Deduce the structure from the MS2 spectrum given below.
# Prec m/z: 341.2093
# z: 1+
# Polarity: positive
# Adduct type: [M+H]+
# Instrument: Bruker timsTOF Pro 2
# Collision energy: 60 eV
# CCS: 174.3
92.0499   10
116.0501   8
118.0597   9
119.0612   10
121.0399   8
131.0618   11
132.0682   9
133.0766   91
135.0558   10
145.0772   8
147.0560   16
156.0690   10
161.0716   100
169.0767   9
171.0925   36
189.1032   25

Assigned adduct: [M+H]+. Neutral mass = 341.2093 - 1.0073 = 340.2020 Da.
Mass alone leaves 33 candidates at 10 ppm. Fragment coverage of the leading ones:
C15H25FN6O2 -0.8 ppm, 88%
C16H29N4O2P -2.3 ppm, 85%
C18H24N6O +2.5 ppm, 100%
Fragment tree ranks C18H24N6O first (+2.5 ppm, RDBE 10).
Candidate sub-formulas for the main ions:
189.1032 C11H13N2O+, loss of C7H12N4
171.0925 C11H11N2+, loss of C7H14N4O
161.0716 C9H9N2O+, loss of C9H16N4
147.0560 C8H7N2O+, loss of C10H18N4
133.0766 C8H9N2+, loss of C10H16N4O
Parts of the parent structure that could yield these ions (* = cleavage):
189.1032 *C(=O)c1cccnc1N1CCCCC1
Assigned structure O=C(c1cccnc1N1CCCCC1)N1CCCC(n2ccnn2)C1; molecular formula C18H24N6O.
